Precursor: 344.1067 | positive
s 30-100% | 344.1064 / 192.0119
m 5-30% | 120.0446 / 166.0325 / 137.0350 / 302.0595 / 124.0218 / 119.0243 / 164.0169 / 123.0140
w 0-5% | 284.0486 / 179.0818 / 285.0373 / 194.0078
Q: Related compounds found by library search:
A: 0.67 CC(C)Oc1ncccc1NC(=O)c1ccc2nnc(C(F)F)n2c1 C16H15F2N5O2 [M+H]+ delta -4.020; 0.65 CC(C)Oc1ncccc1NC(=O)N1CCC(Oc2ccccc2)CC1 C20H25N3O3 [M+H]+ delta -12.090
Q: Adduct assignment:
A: [M+H]+
Q: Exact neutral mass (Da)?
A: 343.0991
Q: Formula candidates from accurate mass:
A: C17H17N3O3S (+1.1 ppm), C14H21ClF3NOS (+2.8 ppm), C9H22ClN7OS2 (-6.3 ppm), C13H13N9OS (+8.9 ppm); 76 CHNOPSFCl formulas within 10 ppm
Q: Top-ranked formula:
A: C17H17N3O3S
Q: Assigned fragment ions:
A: 302.0595 C14H12N3O3S+; 192.0119 C9H6NO2S+; 166.0325 C8H8NOS+; 164.0169 C8H6NOS+; 137.0350 C6H5N2O2+; 124.0218 C6H6NS+; 120.0446 C7H6NO+; 119.0243 C6H3N2O+
Q: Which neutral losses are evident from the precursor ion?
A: C3H6 (propene) to 302.0595
Q: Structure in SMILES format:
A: CCCn1cc(NC(=O)c2csc(-c3ccc(C)o3)n2)ccc1=O
Q: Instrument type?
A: Bruker timsTOF Pro 2
Q: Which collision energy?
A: 20/40/60 eV combined
Q: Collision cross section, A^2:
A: 188.9
